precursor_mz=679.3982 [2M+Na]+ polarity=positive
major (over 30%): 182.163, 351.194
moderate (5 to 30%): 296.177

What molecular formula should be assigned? C14H28N6OS
Total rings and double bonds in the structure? 4
Identify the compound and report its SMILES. CC(C)c1nnc(NC(=O)N(CCN(C)C)CCN(C)C)s1
Which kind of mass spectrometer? Bruker timsTOF Pro 2
Which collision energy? stepped 20/40/60 eV
Collision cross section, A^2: 268.3
